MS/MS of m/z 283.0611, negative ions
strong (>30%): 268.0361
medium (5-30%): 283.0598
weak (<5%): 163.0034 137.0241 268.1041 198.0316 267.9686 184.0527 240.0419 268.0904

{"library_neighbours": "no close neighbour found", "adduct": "[M-H]-", "candidate_formulas": "C16H12O5 (-0.3 ppm), C12H8F4N4 (-0.5 ppm), C8H14ClFN4O4 (-1.4 ppm), C17H16S2 (-3.4 ppm), C10H18Cl2N2O3 (-3.8 ppm); 23 CHNOPSFCl formulas within 5 ppm", "formula": "C16H12O5", "precursor_ion": "C16H11O5-", "np_class": "Shikimates and Phenylpropanoids / Flavonoids", "smiles": "Oc1cc(O)c2c(=O)cc(-c3ccccc3)oc2c1OC", "name": "Wogonin", "instrument": "Orbitrap ID-X", "collision_energy": "NCE 30"}
